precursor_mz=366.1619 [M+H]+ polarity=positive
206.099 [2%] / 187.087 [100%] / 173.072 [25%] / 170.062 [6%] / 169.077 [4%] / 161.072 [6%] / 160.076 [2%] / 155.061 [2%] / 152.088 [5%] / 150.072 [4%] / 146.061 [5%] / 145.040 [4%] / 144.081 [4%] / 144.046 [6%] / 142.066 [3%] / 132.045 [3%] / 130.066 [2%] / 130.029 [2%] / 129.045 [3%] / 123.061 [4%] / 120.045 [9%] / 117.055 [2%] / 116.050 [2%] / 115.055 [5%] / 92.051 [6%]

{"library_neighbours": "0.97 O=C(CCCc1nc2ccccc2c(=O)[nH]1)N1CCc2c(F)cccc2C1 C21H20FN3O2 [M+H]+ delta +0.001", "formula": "C21H20FN3O2", "fragments": "187.087 C11H11N2O+, 152.088 C9H11FN+, 150.072 C9H9FN+", "smiles": "O=C(CCCc1nc2ccccc2c(=O)[nH]1)N1CCc2ccc(F)cc2C1", "instrument": "Bruker timsTOF Pro 2", "collision_energy": "60 eV", "ccs": "191.2"}
